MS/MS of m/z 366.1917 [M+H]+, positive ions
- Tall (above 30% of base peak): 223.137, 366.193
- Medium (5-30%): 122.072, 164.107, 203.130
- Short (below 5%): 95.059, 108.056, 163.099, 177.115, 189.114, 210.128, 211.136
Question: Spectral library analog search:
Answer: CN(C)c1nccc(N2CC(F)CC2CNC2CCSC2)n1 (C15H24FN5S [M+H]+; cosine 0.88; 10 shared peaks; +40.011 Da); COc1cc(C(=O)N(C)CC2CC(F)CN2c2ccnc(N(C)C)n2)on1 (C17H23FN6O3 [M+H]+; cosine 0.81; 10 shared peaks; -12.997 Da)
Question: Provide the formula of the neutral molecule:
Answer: C15H23F4N5O
Question: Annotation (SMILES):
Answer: CN(CC1CC(F)CN1c1ccnc(N(C)C)n1)CC(O)C(F)(F)F
Question: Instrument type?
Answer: Bruker timsTOF Pro 2
Question: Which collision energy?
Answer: 20/40/60 eV combined
Question: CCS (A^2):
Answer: 177.5
